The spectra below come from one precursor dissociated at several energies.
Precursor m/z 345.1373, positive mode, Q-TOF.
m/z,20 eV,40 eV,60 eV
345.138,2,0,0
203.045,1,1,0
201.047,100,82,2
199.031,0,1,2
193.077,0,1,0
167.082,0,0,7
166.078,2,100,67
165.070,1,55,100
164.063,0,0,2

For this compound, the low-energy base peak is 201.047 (C13H10Cl+) and the high-energy base peak is 165.070 (C13H9+).
1. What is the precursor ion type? [M+H]+
2. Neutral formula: C19H21ClN2O2
3. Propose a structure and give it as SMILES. c1(C(c2ccccc2Cl)N2CCN(CC(=O)O)CC2)ccccc1
